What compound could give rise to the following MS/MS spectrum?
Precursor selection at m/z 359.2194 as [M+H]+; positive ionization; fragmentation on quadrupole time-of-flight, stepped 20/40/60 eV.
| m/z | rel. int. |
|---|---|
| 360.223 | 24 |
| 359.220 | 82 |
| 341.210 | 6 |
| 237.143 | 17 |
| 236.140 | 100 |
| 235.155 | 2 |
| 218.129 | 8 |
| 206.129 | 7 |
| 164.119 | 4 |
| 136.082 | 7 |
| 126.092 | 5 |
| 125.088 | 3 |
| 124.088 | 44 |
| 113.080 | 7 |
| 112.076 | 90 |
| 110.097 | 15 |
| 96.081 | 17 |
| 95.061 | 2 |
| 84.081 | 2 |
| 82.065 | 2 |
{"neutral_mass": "358.2117", "precursor_ion": "C18H27N6O2+", "fragments": "341.210 C18H25N6O+; 236.140 C12H18N3O2+; 218.129 C12H16N3O+; 206.129 C11H16N3O+; 124.088 C6H10N3+; 112.076 C6H10NO+; 110.097 C7H12N+; 96.081 C6H10N+", "neutral_losses": "H2O (water) to 341.210", "formula": "C18H26N6O2", "rdbe": "9", "groups": "alcohol; tertiary amine; piperidine", "smiles": "OC1(Cc2nc(C3CC3)no2)CCCN(Cc2nnc3n2CCCC3)C1"}
